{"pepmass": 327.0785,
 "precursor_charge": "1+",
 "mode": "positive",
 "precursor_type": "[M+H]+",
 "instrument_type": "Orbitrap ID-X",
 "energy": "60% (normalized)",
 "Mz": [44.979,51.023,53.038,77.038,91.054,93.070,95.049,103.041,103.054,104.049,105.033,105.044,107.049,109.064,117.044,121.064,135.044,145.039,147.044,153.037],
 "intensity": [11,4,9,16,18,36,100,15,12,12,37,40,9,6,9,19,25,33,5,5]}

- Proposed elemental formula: C17H14N2O3S
- Which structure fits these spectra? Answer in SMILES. Cc1ccc(O)c(C(=O)CSc2nnc(-c3ccccc3)o2)c1
